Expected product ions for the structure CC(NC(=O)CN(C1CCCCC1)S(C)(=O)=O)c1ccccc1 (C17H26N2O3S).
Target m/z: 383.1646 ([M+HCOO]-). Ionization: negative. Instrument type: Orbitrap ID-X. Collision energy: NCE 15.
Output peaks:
(44.998,846);(78.985,194) CH3O2S-;(337.159,1000) C17H25N2O3S-
